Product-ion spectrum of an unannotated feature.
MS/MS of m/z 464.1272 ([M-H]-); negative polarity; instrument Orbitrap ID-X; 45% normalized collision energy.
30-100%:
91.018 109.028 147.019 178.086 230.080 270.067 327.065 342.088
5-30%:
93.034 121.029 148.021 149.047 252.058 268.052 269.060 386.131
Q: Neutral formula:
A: C26H24ClNO5
Q: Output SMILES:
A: CCOC(=O)C1=C(C)NC2=C(C(=O)CC(c3ccc(Cl)cc3)C2)C1c1ccc2c(c1)OCO2
